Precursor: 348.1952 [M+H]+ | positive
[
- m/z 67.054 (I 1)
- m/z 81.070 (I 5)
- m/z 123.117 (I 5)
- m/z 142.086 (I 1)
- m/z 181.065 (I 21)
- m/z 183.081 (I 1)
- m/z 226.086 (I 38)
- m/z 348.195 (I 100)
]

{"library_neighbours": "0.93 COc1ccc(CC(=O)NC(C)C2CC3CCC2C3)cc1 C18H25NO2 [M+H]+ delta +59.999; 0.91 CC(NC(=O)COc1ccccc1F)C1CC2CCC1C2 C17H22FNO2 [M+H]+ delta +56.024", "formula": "C23H25NO2", "fragments": "226.086 C14H12NO2+, 181.065 C13H9O+, 81.070 C6H9+", "rdbe": "12", "smiles": "C(=O)(NC(C)C1CC2CCC1C2)C1c2ccccc2Oc2ccccc21", "name": "N-(1-bicyclo[2.2.1]hept-2-ylethyl)-9H-xanthene-9-carboxamide", "instrument": "Orbitrap ID-X", "collision_energy": "20% (normalized)"}
